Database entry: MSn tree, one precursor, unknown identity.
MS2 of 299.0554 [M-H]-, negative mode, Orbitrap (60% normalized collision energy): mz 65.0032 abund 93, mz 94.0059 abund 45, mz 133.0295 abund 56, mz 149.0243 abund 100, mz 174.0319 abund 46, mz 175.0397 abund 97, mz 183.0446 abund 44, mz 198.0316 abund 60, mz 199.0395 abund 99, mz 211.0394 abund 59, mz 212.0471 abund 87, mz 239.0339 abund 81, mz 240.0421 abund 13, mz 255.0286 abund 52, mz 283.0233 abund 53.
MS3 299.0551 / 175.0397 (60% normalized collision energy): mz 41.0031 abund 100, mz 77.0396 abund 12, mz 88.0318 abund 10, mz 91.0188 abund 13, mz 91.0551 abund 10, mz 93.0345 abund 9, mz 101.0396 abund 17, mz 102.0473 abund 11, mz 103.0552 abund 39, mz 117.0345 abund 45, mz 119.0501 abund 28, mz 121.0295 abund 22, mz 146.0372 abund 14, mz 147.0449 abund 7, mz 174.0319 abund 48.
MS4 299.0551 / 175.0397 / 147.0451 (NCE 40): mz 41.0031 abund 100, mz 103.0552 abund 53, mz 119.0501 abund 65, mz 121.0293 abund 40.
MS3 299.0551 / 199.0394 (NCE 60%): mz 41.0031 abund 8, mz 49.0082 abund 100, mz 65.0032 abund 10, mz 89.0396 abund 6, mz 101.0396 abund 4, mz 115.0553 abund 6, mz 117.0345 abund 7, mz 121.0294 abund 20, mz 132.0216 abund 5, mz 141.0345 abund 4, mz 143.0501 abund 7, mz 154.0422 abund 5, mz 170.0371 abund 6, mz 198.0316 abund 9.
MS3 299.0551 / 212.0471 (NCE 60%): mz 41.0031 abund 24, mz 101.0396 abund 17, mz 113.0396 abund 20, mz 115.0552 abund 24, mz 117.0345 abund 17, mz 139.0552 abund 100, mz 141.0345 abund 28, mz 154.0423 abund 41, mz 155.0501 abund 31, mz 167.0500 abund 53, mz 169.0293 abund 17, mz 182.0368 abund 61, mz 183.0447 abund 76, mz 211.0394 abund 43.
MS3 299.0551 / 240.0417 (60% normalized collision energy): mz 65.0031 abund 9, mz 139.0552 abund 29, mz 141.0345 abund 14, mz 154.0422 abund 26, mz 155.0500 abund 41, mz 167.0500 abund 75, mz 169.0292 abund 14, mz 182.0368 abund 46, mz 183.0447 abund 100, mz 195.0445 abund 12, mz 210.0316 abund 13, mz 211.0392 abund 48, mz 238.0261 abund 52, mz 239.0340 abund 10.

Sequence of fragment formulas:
C16H11O6-, minus C6H4O3 gives C10H7O3-, minus CO gives C9H7O2-
C16H11O6-, minus C2H3O2 gives C14H8O4-
1. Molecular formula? C16H12O6
2. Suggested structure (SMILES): COc1cc(O)cc2occ(-c3ccc(O)cc3O)c(=O)c12
3. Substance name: Barpisoflavone A
4. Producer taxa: Phaseolus coccineus, Lupinus luteus
